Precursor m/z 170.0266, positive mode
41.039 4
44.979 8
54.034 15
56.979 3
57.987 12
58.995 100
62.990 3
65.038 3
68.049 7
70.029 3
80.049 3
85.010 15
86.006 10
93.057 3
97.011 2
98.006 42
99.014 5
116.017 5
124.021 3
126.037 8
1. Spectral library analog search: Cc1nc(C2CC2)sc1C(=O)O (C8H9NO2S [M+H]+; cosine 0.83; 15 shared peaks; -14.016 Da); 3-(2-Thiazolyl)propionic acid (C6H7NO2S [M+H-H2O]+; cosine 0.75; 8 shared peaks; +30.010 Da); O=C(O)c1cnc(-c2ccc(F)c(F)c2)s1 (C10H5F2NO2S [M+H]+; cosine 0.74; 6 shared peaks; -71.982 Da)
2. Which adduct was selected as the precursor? [M+H]+
3. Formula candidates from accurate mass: C7H7NO2S (-2.5 ppm), C4H5F2NO4 (+3.9 ppm), C5HF2N5 (-4.0 ppm)
4. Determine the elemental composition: C7H7NO2S
5. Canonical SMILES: O=C(O)c1cnc(C2CC2)s1
6. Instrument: Orbitrap ID-X
7. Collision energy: NCE 60%
